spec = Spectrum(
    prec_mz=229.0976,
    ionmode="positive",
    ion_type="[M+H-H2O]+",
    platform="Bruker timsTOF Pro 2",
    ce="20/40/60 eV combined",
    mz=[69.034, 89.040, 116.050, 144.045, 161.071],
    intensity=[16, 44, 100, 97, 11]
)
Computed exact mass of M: 246.1004. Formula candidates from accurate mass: C13H14N2O3 (+1.8 ppm), C10H15FN2O4 (-2.8 ppm), C10H18ClF3O (+4.3 ppm), C11H19O4P (-4.9 ppm), C9H18F3O2P (+5.0 ppm); 16 CHNOPSFCl formulas within 10 ppm. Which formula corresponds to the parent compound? C13H14N2O3. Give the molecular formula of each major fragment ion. 161.071 C9H9N2O+; 144.045 C9H6NO+; 116.050 C8H6N+; 89.040 C7H5+; 69.034 C4H5O+. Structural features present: carboxylic acid, amide, nitrile, benzene ring. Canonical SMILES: N#CCc1ccc(C(=O)NC(C)CC(=O)O)cc1.
